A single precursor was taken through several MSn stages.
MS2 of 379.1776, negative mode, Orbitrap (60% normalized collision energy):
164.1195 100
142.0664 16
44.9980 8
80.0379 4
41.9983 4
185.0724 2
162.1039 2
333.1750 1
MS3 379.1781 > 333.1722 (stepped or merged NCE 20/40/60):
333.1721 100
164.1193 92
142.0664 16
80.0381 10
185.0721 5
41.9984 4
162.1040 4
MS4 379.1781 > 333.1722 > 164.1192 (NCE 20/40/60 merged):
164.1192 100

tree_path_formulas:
C21H23N4O3- -(CH2O2)-> C20H21N4O- -(C11H7NO)-> C9H14N3-
1. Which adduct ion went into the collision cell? [M+HCOO]-
2. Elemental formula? C20H22N4O
3. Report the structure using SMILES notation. O=C(c1ccc(-c2ccccc2)[nH]1)N1CCC(Cc2ncc[nH]2)CC1
